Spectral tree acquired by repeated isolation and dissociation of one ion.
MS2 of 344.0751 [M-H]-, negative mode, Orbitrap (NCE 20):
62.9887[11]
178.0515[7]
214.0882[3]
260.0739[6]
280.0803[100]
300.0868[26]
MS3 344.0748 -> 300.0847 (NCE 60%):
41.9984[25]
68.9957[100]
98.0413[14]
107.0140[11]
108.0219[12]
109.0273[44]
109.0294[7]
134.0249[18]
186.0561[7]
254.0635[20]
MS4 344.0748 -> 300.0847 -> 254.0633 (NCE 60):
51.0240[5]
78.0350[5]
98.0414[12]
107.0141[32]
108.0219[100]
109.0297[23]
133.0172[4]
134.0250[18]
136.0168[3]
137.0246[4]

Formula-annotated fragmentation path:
C15H13F3NO5- -(CO2)-> C14H13F3NO3- -(C2H3F)-> C12H10F2NO3-
1. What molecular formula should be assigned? C15H14F3NO5
2. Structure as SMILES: O=C(c1ccc2c(c1)OCCO2)N1CCC(C(=O)O)(C(F)(F)F)C1
